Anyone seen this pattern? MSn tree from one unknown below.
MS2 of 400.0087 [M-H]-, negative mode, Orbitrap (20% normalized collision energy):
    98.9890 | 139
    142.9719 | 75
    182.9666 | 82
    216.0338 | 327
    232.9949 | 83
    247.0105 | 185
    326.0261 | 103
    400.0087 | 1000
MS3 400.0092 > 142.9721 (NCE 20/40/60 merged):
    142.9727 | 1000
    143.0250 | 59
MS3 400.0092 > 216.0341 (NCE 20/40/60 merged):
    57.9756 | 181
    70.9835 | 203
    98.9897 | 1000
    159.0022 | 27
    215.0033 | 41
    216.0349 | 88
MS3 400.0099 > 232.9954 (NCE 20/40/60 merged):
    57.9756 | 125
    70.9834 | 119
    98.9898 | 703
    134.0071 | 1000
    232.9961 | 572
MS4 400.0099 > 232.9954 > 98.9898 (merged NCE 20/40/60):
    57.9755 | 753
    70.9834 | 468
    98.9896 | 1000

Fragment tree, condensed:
C17H11ClN5OS2- -(C11H7N5OS)-> C6H4ClS-
FORMULA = C17H12ClN5OS2
NAME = 2-[(4-chlorophenyl)sulfanyl]-N-(4-[1,2,4]triazolo[3,4-b][1,3,4]thiadiazol-6-ylphenyl)acetamide
SMILES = c1(-c2nn3cnnc3s2)ccc(NC(=O)CSc2ccc(Cl)cc2)cc1
